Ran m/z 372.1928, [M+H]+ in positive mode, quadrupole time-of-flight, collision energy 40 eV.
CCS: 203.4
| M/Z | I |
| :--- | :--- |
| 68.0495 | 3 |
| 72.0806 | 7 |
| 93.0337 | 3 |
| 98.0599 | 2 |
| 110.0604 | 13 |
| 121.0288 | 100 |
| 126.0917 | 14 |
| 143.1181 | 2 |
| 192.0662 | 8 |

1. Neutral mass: 371.1845
2. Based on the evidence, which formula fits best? C20H25N3O4
3. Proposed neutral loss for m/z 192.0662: C10H16N2O
4. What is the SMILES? Cc1noc(C)c1COc1ccc(C(=O)NCCC(=O)N2CCCC2)cc1
